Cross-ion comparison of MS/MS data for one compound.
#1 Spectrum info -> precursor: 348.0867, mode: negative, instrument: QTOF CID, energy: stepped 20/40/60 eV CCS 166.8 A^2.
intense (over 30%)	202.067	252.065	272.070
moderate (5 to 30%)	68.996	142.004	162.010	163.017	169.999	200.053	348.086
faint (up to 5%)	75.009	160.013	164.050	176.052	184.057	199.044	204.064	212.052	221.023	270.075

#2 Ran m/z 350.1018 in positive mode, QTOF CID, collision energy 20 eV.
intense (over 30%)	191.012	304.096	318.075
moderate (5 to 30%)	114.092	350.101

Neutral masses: 349.0940 from 348.0867 as [M-H]-, 349.0945 from 350.1018 as [M+H]+.
Q: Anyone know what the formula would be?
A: C15H15F4NO4
Q: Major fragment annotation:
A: from the [M-H]- precursor, 272.070 C13H10F4NO-; 202.067 C12H9FNO-; 169.999 C8HF3O-; 163.017 C7H3F4-; 142.004 C7HF3-
Q: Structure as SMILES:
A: COCC1(C(=O)O)CCCN1C(=O)c1ccc(F)cc1C(F)(F)F
